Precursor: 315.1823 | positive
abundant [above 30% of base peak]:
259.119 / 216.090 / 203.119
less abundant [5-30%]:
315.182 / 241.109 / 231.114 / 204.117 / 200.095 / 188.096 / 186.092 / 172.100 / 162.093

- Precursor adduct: [M+H]+
- Determine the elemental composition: C17H22N4O2
- Note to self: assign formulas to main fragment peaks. 259.119 C13H15N4O2+; 241.109 C13H13N4O+; 162.093 C10H12NO+
- Which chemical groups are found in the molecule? amide; methoxy; benzene ring
- Structure, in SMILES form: COc1ccc2c(c1NC(=O)c1cn(C(C)(C)C)nn1)CCC2
- MS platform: Bruker timsTOF Pro 2
- Which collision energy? 20 eV
- CCS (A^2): 178.8
